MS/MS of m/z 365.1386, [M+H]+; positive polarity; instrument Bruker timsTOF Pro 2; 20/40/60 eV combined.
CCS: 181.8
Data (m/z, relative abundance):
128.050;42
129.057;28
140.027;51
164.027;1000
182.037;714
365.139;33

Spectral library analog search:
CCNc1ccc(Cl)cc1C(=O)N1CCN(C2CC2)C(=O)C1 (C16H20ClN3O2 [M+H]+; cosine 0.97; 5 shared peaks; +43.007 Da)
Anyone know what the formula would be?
C17H21ClN4O3
Give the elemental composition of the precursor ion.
C17H22ClN4O3+
What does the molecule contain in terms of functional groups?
amide; methoxy; aniline nitrogen; benzene ring; pyrrolidine; aryl chloride
SMILES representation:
CCNc1ccc(Cl)cc1C(=O)N1CC(OC)CC1c1nc(C)no1
